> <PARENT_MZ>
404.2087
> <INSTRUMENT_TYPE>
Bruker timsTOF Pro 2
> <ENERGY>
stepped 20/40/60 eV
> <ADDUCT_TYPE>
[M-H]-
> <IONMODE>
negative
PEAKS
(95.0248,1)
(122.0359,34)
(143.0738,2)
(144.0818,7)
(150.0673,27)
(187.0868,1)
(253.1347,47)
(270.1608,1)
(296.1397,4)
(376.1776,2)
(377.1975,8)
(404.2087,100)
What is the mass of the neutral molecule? 405.2165. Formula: C23H27N5O2. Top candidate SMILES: Cc1cc(C)c2cc(C(=O)N3CCCC(n4ncc(N5CCC5)cc4=O)C3)[nH]c2c1.
